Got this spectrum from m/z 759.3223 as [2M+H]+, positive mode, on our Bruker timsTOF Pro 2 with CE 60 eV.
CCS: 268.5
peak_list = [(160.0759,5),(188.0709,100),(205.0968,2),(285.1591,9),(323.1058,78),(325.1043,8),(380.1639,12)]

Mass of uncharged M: 379.1566. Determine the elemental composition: C18H25N3O4S. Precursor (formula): C36H51N6O8S2+. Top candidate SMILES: CS(=O)(=O)NC1CCCCC1NC(=O)c1ccc(C(=O)NC2CC2)cc1.
